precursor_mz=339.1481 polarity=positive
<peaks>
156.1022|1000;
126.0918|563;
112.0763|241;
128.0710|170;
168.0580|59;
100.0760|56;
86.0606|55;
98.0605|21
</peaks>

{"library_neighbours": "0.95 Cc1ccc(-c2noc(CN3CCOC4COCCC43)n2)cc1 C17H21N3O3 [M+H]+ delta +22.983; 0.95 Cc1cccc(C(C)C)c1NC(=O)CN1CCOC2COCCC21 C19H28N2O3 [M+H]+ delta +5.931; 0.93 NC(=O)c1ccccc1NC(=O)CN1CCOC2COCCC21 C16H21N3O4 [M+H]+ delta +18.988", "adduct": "[M+H]+", "neutral_mass": "338.1397", "candidate_formulas": "C14H26O7S (+2.7 ppm), C17H23ClN2O3 (+3.3 ppm), C12H23ClF4N2O2 (+7.1 ppm); 54 CHNOPSFCl formulas within 10 ppm", "formula": "C17H23ClN2O3", "precursor_ion": "C17H24ClN2O3+", "fragments": "168.0580 C9H11ClN+, 156.1022 C8H14NO2+, 128.0710 C6H10NO2+, 126.0918 C7H12NO+, 112.0763 C6H10NO+", "smiles": "Cc1cc(C)c(NC(=O)CN2CCOC3COCCC32)c(Cl)c1", "instrument": "Bruker timsTOF Pro 2", "collision_energy": "40 eV", "ccs": "180.3"}
